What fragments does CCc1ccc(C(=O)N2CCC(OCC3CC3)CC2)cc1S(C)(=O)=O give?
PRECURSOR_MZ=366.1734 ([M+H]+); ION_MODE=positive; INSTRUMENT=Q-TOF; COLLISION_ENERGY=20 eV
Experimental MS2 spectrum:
strong (>30%): 312.127 366.174
medium (5-30%): 211.043 294.116 314.125 [C18H20NO2S+]
weak (<5%): 296.115 213.040
